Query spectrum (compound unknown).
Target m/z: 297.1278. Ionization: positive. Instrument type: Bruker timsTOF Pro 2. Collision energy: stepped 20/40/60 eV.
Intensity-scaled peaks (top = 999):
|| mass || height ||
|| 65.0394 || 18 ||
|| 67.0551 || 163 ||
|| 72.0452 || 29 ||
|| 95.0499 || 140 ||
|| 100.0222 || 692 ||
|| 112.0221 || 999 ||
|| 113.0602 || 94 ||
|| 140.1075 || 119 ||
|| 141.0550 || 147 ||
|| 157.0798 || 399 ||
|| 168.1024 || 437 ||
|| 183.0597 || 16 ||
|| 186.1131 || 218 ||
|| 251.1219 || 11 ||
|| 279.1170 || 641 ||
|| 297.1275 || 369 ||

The [M+H]+ assignment implies a neutral mass of 297.1278 - 1.0073 = 296.1205 Da.
We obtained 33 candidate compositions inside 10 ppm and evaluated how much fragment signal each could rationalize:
C11H21FN2O4S -0.3 ppm, 75%
C14H20N2O3S +3.6 ppm, 92%
C9H21ClN6OS +6.5 ppm, 69%
C8H21N6O2PS +7.1 ppm, 86%
C9H18F2N6OS -8.7 ppm, 63%
C14H20N2O3S was retained as the molecular formula: +3.6 ppm, RDBE 6, best fragment agreement.
How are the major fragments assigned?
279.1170 C14H19N2O2S+, loss of water (H2O)
186.1131 C9H16NO3+, loss of C5H5NS
168.1024 C9H14NO2+, loss of C5H7NOS
157.0798 C7H13N2S+, loss of C7H8O3
112.0221 C5H6NS+, loss of C9H15NO3
100.0222 C4H6NS+, loss of C10H15NO3
67.0551 C5H7+, loss of C9H14N2O3S
Fragment-to-structure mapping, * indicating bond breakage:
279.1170 *C(=O)C1CCC(C(=O)N(CC)CCc2nccs2)C1
186.1131 *N(CC)C(=O)C1CCC(C(=O)O)C1
168.1024 *C(=O)C1CCC(C(=O)N(*)CC)C1
157.0798 *N(CC)CCc1nccs1
This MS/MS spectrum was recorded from CCN(CCc1nccs1)C(=O)C1CCC(C(=O)O)C1, which has the formula C14H20N2O3S.
